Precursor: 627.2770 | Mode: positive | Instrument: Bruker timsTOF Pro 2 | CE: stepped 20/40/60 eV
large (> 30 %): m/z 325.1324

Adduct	[2M+Na]+
Formula	C17H19FN2O2
